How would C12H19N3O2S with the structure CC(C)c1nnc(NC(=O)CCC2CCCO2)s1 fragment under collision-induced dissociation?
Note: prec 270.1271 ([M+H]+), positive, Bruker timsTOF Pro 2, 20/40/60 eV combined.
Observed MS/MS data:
  (144.060 100) C5H10N3S+
  (127.076 66) C7H11O2+
  (270.128 27) C12H20N3O2S+
  (85.029 17) C4H5O2+
  (81.071 9) C6H9+
  (75.002 5)
  (79.055 4) C6H7+
  (129.036 4)
  (109.065 3) C7H9O+
  (127.033 3) C5H7N2S+
  (102.038 3)
  (128.028 2) C4H6N3S+
CCS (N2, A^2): 160.9
